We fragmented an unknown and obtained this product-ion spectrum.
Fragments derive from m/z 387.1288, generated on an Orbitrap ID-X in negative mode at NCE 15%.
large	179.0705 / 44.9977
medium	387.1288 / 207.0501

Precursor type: [M+HCOO]-. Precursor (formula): C17H23O10-. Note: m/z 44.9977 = CHO2-. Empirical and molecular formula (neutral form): C16H22O8. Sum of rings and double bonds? 6. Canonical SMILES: CCC(=O)c1ccc(OC2OC(CO)C(O)C(O)C2O)c(OC)c1. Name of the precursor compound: Praeroside.
